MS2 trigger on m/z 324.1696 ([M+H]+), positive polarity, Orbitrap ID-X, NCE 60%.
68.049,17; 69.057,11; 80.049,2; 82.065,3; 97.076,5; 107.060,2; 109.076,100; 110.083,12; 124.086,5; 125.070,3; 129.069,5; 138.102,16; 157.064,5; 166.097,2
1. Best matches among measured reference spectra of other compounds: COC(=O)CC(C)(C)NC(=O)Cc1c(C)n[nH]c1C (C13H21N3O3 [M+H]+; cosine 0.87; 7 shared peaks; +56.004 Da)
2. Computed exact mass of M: 323.1634
3. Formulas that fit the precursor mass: C12H18FN9O (+1.5 ppm), C9H19F2N9O2 (-2.0 ppm), C19H21N3O2 (-3.3 ppm), C12H26N3O5P (+4.1 ppm); 14 CHNOPSFCl formulas within 5 ppm
4. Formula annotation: C19H21N3O2
5. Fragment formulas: 138.102 C7H12N3+, 109.076 C6H9N2+, 68.049 C4H6N+
6. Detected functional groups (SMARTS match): amide, benzene ring, pyrazole
7. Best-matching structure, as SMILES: C(c1cn(C)nc1C)N(C)C(=O)COc1ccc2ccccc2c1
